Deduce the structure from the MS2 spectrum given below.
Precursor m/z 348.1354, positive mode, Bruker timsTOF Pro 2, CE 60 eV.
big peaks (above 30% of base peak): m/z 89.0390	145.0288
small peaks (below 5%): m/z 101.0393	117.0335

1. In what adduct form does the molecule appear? [M+H]+
2. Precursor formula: C20H18N3O3+
3. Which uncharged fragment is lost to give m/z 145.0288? C11H13N3O
4. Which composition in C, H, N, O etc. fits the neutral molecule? C20H17N3O3
5. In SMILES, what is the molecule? Cc1c(NC(=O)c2cc3ccccc3o2)c(=O)n(-c2ccccc2)n1C
6. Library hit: N-(1,5-dimethyl-3-oxo-2-phenyl-2,3-dihydro-1H-pyrazol-4-yl)-1-benzofuran-2-carboxamide
